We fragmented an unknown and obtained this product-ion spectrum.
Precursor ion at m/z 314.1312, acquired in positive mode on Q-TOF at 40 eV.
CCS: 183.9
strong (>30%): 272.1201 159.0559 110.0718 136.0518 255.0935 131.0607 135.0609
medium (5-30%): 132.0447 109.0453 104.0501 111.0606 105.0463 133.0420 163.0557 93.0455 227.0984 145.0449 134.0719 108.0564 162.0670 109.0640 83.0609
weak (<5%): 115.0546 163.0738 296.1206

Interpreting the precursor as [M+H]+ gives M = 314.1312 - 1.0073, i.e. 313.1239 Da.
Candidates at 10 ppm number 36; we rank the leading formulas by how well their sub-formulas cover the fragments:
C17H16FN3O2 +4.1 ppm, 97%
C10H13F2N9O +9.0 ppm, 91%
C12H17ClFN7 +6.8 ppm, 87%
C8H18F2N7O2P +3.7 ppm, 84%
C12H19N5O3S +9.8 ppm, 75%
Consensus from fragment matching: C17H16FN3O2 (+4.1 ppm error, RDBE 11).
Subformula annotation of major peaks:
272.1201 C15H15FN3O+, loss of ketene (C2H2O)
255.0935 C15H12FN2O+, loss of C2H5NO
135.0609 C9H8F+, loss of C8H9N3O2
131.0607 C8H7N2+, loss of C9H10FNO2
110.0718 C5H8N3+, loss of C12H9FO2
Portions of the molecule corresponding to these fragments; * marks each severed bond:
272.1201 *Nc1ccc(NC(=O)C2CC2c2ccc(F)cc2)nc1
255.0935 *c1ccc(NC(=O)C2CC2c2ccc(F)cc2)nc1
135.0609 *C1CC1c1ccc(F)cc1
110.0718 *Nc1ccc(N*)nc1
The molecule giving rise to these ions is CC(=O)Nc1ccc(NC(=O)C2CC2c2ccc(F)cc2)nc1 (C17H16FN3O2).
